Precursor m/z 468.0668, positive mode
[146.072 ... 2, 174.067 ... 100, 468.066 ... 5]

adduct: [M+H]+
candidate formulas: C19H19Cl2N5O3S (+2.1 ppm), C25H20Cl2NO2P (-2.9 ppm), C18H18F4NO5PS (+3.4 ppm); 399 CHNOPSFCl formulas within 10 ppm
formula: C19H19Cl2N5O3S
rdbe: 12
smiles: Cc1cc(C)n2ncc(C(=O)N3CCN(S(=O)(=O)c4c(Cl)cccc4Cl)CC3)c2n1
instrument: Bruker timsTOF Pro 2
collision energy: stepped 20/40/60 eV
ccs: 200.9
